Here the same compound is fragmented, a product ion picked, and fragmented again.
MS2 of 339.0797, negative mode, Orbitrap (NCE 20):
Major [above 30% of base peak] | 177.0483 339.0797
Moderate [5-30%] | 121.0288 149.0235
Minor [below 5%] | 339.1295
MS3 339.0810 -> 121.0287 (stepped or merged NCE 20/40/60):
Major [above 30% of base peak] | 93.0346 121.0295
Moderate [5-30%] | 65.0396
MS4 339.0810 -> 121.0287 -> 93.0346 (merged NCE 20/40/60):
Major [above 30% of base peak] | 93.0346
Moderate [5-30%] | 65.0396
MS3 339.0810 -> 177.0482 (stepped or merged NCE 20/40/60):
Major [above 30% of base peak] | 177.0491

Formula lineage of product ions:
C18H15N2O3S- -(C11H10N2OS)-> C7H5O2- -(CO)-> C6H5O-
C18H15N2O3S- -(C9H6O3)-> C9H9N2S-
Q: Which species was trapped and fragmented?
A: [M-H]-
Q: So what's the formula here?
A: C18H16N2O3S
Q: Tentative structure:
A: CCc1cccc2sc(NC(=O)C3COc4ccccc4O3)nc12
